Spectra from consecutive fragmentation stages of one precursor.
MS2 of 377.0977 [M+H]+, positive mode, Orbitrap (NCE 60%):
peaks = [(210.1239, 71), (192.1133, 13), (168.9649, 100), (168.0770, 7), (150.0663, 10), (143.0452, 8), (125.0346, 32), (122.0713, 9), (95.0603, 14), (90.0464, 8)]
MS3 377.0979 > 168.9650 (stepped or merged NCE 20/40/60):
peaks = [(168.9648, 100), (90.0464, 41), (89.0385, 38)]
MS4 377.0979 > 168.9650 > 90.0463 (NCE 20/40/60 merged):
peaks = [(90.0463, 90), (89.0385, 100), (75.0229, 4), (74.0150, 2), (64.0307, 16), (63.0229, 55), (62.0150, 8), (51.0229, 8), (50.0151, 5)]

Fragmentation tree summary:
C17H22BrN4O+ -(C10H16N4O)-> C7H6Br+ -(Br)-> C7H6+
- Which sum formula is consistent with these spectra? C17H21BrN4O
- 2D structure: CCCN1CCn2cc(C(=O)NCc3ccc(Br)cc3)nc2C1
- Substance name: N-[(4-BROMOPHENYL)METHYL]-7-PROPYL-5H,6H,7H,8H-IMIDAZO[1,2-A]PYRAZINE-2-CARBOXAMIDE
